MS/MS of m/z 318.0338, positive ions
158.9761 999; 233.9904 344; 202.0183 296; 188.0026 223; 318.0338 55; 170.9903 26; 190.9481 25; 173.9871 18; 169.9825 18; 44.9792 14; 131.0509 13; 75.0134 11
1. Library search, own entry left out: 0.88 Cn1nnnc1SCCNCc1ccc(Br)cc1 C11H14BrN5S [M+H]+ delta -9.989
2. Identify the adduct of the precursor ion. [M+H]+
3. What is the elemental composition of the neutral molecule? C11H13Cl2N5S
4. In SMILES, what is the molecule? Cn1nnnc1SCCNCc1c(Cl)cccc1Cl
5. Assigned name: N-(2,6-dichlorobenzyl)-2-[(1-methyl-1H-tetrazol-5-yl)sulfanyl]ethanamine
6. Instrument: Orbitrap ID-X
7. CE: stepped or merged NCE 20/30/60
